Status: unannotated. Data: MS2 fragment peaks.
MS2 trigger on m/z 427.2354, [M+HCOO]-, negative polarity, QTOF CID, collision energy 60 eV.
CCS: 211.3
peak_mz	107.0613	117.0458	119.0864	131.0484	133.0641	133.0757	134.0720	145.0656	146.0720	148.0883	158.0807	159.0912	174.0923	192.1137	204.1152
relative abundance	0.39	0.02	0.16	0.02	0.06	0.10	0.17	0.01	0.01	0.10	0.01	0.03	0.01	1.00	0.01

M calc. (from [M+HCOO]-): 427.2354 - 44.9982 = 382.2372 Da
Mass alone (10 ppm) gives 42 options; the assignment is C22H30N4O2, error +0.8 ppm, RDBE 10.
Fragment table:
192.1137 C10H14N3O-, loss of C13H17NO3
148.0883 C8H10N3-, loss of C15H21NO4
134.0720 C7H8N3-, loss of C16H23NO4
119.0864 C9H11-, loss of C14H20N4O4
107.0613 C6H7N2-, loss of C17H24N2O4
For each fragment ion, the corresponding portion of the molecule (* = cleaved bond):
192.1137 *n1cnc2c1CCNC21CCOCC1
119.0864 *Cc1c(C)cccc1C
Result: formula C22H30N4O2, SMILES Cc1cccc(C)c1CCNC(=O)Cn1cnc2c1CCNC21CCOCC1
